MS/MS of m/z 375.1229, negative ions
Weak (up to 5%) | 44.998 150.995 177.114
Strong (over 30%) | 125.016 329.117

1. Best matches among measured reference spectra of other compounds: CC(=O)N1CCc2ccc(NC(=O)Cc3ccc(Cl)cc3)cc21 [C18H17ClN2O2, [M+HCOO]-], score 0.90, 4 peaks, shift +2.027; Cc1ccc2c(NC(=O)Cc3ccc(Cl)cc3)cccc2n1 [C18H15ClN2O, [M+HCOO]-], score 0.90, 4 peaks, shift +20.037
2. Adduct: [M+HCOO]-
3. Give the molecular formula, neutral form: C17H19ClN4O
4. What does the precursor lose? CH2O2 (formic acid from the adduct) to 329.117
5. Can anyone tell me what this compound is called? 2-(4-CHLOROPHENYL)-N-[2-(PIPERIDIN-1-YL)PYRIMIDIN-5-YL]ACETAMIDE
6. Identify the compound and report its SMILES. O=C(Cc1ccc(Cl)cc1)Nc1cnc(N2CCCCC2)nc1
7. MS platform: Orbitrap ID-X, MSn scans merged into one pseudo-MS2
8. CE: merged NCE 15/20/40/60
